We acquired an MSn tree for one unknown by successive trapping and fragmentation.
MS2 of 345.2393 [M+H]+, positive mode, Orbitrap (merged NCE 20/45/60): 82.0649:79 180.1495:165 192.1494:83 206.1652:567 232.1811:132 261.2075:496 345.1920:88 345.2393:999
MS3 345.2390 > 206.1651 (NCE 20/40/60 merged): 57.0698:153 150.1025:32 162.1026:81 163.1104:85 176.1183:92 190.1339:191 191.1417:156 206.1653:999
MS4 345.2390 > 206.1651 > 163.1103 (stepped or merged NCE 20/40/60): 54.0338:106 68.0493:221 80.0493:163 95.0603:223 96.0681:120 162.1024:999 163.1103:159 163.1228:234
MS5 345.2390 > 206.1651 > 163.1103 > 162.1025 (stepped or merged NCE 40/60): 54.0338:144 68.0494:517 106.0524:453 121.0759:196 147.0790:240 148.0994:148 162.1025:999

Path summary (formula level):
C18H29N6O+ -(C6H9N3O)-> C12H20N3+ -(C3H7)-> C9H13N3+ -(H)-> C9H12N3+
- Formula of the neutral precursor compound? C18H28N6O
- What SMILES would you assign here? CCc1cc(N2CCN(Cc3nnc(C)o3)CC2)nc(C(C)(C)C)n1
